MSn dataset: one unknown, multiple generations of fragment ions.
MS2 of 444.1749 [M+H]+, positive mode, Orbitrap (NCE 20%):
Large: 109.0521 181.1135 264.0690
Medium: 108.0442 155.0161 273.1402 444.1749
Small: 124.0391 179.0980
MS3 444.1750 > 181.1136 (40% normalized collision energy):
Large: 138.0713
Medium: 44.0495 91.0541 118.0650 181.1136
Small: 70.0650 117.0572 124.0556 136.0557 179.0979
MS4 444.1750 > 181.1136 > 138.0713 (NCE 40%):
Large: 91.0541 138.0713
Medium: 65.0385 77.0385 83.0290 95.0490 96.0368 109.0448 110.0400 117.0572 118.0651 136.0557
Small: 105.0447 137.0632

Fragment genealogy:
C23H27FN3O3S+ -(C13H13NO3S)-> C10H14FN2+ -(C2H5N)-> C8H9FN+
formula	C23H26FN3O3S
smiles	c1(C)ccc(S(=O)(=O)NCC(c2ccco2)N2CCN(c3ccccc3F)CC2)cc1
